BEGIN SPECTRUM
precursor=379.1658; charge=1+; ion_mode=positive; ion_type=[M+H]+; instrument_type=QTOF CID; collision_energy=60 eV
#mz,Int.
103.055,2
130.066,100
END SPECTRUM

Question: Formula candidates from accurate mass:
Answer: C22H22N2O4 (+1.5 ppm), C20H27O5P (-2.9 ppm), C13H21F3N8S (+6.1 ppm); 103 CHNOPSFCl formulas within 10 ppm
Question: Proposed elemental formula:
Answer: C22H22N2O4
Question: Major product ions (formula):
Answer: 130.066 C9H8N+
Question: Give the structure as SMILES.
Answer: c12ccccc1C(CC(=O)NC(Cc1ccccc1)C(=O)O)N(C(C)=O)C=C2
